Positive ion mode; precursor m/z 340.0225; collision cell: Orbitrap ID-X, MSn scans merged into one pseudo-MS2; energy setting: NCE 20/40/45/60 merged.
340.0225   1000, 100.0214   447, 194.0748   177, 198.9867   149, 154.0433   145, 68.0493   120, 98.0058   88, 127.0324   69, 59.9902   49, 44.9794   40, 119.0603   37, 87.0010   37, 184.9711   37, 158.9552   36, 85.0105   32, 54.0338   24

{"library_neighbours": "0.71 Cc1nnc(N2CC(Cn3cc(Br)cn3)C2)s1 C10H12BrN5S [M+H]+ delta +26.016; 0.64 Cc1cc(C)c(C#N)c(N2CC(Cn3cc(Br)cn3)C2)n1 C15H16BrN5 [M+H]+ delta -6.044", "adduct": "[M+H]+", "formula": "C12H14BrN5S", "precursor_ion": "C12H15BrN5S+", "rdbe": "8", "smiles": "Brc1cnn(CC2CN(c3nc(C4CC4)ns3)C2)c1", "name": "5-{3-[(4-bromo-1H-pyrazol-1-yl)methyl]azetidin-1-yl}-3-cyclopropyl-1,2,4-thiadiazole"}
